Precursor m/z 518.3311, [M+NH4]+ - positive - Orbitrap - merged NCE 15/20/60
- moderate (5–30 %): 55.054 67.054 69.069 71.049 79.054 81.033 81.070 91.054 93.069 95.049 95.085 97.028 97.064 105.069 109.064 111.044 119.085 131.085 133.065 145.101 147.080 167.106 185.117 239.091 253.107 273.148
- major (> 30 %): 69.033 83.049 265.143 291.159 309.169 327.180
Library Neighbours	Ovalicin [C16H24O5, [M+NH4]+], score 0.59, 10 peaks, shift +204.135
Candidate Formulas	C21H49N4O3PS2 (-2.2 ppm), C26H44O9 (-2.5 ppm), C18H36F4N10O2 (+2.8 ppm), C22H48N2O6S2 (+3.8 ppm), C27H48O4S2 (-4.3 ppm); 68 CHNOPSFCl formulas within 5 ppm
Formula	C26H44O9
Class	Fatty Acyls / Fatty acids and conjugates
Np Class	Polyketides / Linear polyketides
Smiles	C1(CC2OC2C(C)C(C)O)COC(CC(C)=CC(=O)OCCCCCCCCC(=O)O)C(O)C1O
Name	Mupirocin
Main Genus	Pseudomonas
